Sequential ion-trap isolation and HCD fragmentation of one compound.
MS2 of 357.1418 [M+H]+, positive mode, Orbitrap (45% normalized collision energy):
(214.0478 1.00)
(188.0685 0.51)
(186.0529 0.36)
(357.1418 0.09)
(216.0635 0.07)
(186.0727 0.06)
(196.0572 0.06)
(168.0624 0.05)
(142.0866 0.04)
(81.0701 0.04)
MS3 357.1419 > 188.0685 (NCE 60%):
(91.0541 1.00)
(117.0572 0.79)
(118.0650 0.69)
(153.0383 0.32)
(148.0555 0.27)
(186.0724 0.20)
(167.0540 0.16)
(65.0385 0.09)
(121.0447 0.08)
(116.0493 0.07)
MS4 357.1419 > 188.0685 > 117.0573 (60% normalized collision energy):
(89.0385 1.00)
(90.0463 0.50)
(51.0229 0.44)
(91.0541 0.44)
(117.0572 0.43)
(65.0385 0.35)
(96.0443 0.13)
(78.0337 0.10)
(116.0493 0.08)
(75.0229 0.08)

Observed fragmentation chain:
C17H20F3N2O3+ -(C8H11NO3)-> C9H9F3N+ -(CH2F3)-> C8H7N+
FORMULA	C17H19F3N2O3
SMILES	O=C(O)CC1CCCN(C(=O)c2cc(C3CC3)nc(C(F)(F)F)c2)C1
